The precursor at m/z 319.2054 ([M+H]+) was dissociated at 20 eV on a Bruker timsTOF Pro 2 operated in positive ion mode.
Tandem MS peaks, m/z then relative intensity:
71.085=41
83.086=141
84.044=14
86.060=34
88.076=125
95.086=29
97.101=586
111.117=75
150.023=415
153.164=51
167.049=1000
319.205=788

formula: C15H30N2O3S
smiles: CCC(C)(C)C1CCC(NS(=O)(=O)N2CCOCC2)CC1
